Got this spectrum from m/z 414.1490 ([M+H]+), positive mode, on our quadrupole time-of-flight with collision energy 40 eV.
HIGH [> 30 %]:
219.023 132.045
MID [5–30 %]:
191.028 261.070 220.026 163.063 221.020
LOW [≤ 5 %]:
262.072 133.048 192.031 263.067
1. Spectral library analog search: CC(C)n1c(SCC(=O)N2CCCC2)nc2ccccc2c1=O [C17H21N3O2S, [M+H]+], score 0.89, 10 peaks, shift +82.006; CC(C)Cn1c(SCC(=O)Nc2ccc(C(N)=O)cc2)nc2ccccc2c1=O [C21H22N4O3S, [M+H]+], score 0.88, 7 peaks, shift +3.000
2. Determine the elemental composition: C21H23N3O4S
3. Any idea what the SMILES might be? n1c(SCC(=O)Nc2ccc(OC)c(OC)c2)n(CCC)c(=O)c2ccccc12
4. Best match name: N-(3,4-dimethoxyphenyl)-2-[(4-oxo-3-propyl-3,4-dihydroquinazolin-2-yl)sulfanyl]acetamide
